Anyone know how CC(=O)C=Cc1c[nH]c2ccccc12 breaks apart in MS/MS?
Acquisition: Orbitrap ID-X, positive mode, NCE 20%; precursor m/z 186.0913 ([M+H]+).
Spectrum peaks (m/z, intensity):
43.0177(7) <C2H3O+>
69.0332(3) <C4H5O+>
143.0729(5) <C10H9N+>
144.0808(16) <C10H10N+>
158.0965(5) <C11H12N+>
168.0810(22) <C12H10N+>
186.0916(100) <C12H12NO+>
